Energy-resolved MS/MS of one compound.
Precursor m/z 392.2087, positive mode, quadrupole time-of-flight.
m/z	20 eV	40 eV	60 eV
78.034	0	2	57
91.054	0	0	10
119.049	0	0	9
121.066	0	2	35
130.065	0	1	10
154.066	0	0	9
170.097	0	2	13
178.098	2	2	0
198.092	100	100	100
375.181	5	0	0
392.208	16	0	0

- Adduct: [M+H]+
- MS2 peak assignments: 198.092 C13H12NO+; 170.097 C12H12N+; 130.065 C9H8N+; 121.066 C8H9O+; 91.054 C7H7+; 78.034 C5H4N+
- Give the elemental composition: C22H25N5O2
- 2D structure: Cc1cc(CNC2CCC(=O)NC2c2cnn(C)c2)ccc1Oc1cccnc1
